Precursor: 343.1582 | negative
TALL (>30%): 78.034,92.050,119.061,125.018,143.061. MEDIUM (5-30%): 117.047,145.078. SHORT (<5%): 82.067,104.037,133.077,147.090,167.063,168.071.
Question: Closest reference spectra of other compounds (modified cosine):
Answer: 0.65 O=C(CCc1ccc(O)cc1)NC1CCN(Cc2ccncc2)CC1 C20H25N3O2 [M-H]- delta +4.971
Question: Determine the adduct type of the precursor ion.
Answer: [M-H]-
Question: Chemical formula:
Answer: C18H24N4OS
Question: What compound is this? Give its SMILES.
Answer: Cc1nc(CC(C)C)c(NC(=O)N2CCCC2c2ccncc2)s1
Question: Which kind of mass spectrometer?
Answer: Bruker timsTOF Pro 2
Question: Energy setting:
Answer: 60 eV
Question: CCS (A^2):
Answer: 187.1
